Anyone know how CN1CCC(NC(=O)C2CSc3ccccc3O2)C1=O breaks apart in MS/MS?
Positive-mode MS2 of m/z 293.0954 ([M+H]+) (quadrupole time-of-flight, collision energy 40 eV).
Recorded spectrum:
Peak m/z	INTENSITY
98.0608	6
107.0501	8
115.0870	9
118.0418	7
123.0271	39
133.0114	7
151.0221	100
